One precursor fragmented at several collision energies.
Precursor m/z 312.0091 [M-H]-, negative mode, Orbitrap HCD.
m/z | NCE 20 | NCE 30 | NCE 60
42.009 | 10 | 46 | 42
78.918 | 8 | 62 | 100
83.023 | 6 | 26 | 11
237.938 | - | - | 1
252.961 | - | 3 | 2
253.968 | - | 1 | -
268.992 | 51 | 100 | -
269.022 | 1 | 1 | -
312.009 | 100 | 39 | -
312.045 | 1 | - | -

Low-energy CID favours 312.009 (C10H11BrN5O2-), whereas high-energy CID favours 78.918 (Br-).
FORMULA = C10H12BrN5O2
SMILES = COc1cc(CNc2nn[nH]n2)cc(Br)c1OC
